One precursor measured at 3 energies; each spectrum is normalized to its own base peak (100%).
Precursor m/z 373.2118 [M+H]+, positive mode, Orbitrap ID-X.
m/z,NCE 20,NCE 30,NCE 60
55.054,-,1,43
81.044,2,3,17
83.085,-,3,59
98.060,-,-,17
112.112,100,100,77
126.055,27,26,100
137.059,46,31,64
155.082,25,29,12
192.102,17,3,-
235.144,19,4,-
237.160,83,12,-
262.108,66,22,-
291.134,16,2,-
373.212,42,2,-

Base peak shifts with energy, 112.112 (C7H14N+) first, then 126.055 (C6H8NO2+) at the top of the ramp.
Formula: C21H28N2O4
Smiles: COc1ccc2c(c1)OCCN(C(=O)C1CC(=O)N(C3CCCCC3)C1)C2
